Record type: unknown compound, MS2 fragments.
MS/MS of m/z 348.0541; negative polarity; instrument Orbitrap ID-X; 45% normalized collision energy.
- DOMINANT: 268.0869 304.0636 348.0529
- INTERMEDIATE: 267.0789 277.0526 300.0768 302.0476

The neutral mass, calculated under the [M-H]- assumption, is 348.0541 + 1.0073 = 349.0614 Da.
Formula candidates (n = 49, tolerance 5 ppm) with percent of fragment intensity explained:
C9H10ClF2N9O2 -0.1 ppm, 100%
C18H12N3O3P -0.7 ppm, 100%
C19H12ClN3O2 -1.2 ppm, 100%
Coverage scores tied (C19H12ClN3O2, C18H12N3O3P); formula set to C19H12ClN3O2 (-1.2 ppm, RDBE 15).
Given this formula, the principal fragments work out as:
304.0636 C18H11ClN3-, loss of carbon dioxide (CO2)
302.0476 C18H9ClN3-, loss of formic acid (or H2O + CO) (CH2O2)
268.0869 C18H10N3-, loss of CHClO2
267.0789 C18H9N3-, loss of CH2ClO2
Parts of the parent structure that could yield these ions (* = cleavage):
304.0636 *c1ccc2c(c1)nc(Nc1cccc(Cl)c1)c1ccncc12
302.0476 *c1ccc2c(c1)nc(Nc1cccc(Cl)c1)c1ccncc12
268.0869 *c1cccc(Nc2nc3cc(*)ccc3c3cnccc23)c1
267.0789 *c1cccc(Nc2nc3cc(*)ccc3c3cnccc23)c1
What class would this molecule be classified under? Organoheterocyclic compounds > Diazanaphthalenes > Naphthyridines
Confirmed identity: Silmitasertib, C19H12ClN3O2, O=C(O)c1ccc2c(c1)nc(Nc1cccc(Cl)c1)c1ccncc12
